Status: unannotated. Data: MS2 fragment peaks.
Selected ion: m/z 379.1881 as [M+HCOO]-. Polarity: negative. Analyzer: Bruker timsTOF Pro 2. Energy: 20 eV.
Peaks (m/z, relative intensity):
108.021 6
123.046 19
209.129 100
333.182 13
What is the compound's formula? C18H26N2O4. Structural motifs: amide, methoxy, benzene ring. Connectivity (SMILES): CCNC(=O)C1(NC(=O)CCOc2ccc(OC)cc2)CCCC1.
